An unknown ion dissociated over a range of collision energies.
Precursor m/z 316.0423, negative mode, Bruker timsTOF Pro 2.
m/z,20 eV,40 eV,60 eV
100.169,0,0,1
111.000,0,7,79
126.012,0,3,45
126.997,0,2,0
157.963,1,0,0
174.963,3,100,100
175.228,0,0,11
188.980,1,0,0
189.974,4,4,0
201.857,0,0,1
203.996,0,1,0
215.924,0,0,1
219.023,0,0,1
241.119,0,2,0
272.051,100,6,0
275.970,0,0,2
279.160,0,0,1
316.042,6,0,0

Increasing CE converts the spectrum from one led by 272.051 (C12H15ClNO2S-) to one led by 174.963 (C6H4ClO2S-).
{"adduct": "[M-H]-", "formula": "C13H16ClNO4S", "smiles": "CCC1C(C(=O)O)CCN1S(=O)(=O)c1cccc(Cl)c1"}
